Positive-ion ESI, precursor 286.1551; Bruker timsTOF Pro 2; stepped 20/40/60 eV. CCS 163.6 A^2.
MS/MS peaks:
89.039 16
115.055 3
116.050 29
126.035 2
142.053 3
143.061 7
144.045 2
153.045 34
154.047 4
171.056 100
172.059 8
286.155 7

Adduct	[M+H]+
Formula	C16H19N3O2
Smiles	CC1CN(C(=O)c2ccccc2-c2cn[nH]c2)CCCO1
